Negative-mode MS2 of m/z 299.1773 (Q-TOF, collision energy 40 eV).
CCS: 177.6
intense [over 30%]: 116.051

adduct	[M-H]-
formula	C18H24N2O2
fragments	116.051 C8H6N-
rdbe	8
groups	amide, alcohol, benzene ring, indole
smiles	CCC(O)CCNC(=O)c1cc2ccccc2n1CC1CC1
